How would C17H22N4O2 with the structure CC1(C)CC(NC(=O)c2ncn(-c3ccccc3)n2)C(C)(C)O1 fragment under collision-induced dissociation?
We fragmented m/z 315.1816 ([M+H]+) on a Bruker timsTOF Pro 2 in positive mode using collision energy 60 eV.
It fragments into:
77.039 14 C6H5+
79.054 3 C6H7+
81.070 4 C6H9+
90.034 6
92.050 6 C6H6N+
117.045 27
144.056 3 C8H6N3+
172.051 100 C9H6N3O+
